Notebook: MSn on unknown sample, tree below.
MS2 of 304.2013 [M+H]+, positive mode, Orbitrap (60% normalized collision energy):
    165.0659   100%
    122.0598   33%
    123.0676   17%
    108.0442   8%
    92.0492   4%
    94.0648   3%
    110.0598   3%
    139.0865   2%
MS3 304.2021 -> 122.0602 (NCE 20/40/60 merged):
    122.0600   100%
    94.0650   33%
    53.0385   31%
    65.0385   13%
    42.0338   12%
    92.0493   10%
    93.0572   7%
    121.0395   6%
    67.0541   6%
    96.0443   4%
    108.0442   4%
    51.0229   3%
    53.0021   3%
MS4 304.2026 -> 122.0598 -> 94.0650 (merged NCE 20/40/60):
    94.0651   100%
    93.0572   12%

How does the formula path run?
C17H26N3O2+ -(C10H18N2O)-> C7H8NO+ -(CO)-> C6H8N+
Formula: C17H25N3O2
Smiles: c1cc(OC)c(CNC(=O)NC2CC2C2CCCCC2)cn1
